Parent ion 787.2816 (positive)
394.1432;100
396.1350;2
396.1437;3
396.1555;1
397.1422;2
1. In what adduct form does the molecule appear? [2M+H]+
2. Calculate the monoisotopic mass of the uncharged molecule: 393.1358
3. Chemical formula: C18H23N3O5S
4. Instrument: Bruker timsTOF Pro 2
5. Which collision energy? 20 eV
6. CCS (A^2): 287.8
